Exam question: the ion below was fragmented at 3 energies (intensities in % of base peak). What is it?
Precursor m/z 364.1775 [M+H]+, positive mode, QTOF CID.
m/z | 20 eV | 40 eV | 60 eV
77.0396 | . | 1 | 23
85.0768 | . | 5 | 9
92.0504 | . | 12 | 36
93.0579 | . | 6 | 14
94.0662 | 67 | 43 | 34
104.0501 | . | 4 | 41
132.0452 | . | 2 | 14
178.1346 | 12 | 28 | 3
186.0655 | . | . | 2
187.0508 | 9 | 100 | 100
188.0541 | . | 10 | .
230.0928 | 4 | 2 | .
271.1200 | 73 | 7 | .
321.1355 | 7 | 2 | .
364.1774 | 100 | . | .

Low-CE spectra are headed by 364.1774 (C20H22N5O2+); high-CE spectra are headed by 187.0508 (C10H7N2O2+).
{"fragments": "271.1200 C14H15N4O2+, 187.0508 C10H7N2O2+, 178.1346 C10H16N3+, 104.0501 C7H6N+, 94.0662 C6H8N+, 93.0579 C6H7N+, 92.0504 C6H6N+, 77.0396 C6H5+", "formula": "C20H21N5O2", "smiles": "O=C(c1nn(-c2ccccc2)cc1O)N1CCN(Cc2cccnc2)CC1", "name": "1-phenyl-3-{4-[(pyridin-3-yl)methyl]piperazine-1-carbonyl}-1H-pyrazol-4-ol"}
